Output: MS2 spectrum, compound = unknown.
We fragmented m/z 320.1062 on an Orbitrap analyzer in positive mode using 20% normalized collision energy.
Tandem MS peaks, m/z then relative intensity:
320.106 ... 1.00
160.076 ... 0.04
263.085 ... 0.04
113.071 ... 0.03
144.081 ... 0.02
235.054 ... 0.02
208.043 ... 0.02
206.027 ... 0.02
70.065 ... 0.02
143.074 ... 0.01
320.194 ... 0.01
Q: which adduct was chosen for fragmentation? [M+H]+
Neutral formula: C15H17N3O3S
Which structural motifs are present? lactam, sulfonamide, benzene ring, pyridine
Suggested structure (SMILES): Cc1ccc(S(=O)(=O)N(C)C2CCNC2=O)c2cccnc12
